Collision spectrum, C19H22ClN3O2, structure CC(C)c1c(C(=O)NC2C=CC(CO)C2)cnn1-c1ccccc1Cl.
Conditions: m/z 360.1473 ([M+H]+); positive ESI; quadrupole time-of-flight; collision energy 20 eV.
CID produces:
MAJOR: 264.0905,360.1478,247.0637
MODERATE: 265.0839,79.0553
MINOR: 221.0851
Collision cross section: 187.3
